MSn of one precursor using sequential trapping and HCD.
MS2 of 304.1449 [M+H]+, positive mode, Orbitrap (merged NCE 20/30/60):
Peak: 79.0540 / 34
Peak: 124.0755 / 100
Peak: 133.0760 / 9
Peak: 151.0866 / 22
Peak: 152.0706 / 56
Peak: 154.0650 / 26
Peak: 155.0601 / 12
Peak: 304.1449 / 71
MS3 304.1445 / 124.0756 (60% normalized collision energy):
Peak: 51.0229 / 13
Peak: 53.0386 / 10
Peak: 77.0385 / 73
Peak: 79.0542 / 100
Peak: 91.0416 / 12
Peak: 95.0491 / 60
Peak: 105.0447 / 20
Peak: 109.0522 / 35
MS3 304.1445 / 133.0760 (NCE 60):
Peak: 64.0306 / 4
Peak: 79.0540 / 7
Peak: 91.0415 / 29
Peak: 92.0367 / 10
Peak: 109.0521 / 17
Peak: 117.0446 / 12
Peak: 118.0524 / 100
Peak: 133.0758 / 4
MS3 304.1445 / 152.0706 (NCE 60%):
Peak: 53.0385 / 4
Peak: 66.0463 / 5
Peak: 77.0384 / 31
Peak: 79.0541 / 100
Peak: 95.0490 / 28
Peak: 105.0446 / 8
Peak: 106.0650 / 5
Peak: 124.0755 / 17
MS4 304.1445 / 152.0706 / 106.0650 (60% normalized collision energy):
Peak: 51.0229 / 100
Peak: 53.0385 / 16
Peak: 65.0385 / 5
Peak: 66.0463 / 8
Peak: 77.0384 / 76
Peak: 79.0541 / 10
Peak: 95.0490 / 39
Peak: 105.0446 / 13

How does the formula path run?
C19H18N3O+, minus C11H9NO gives C8H9N2+
Q: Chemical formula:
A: C19H17N3O
Q: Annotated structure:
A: CCc1ccc(C(=O)NN=Cc2cccc3ccccc23)nc1
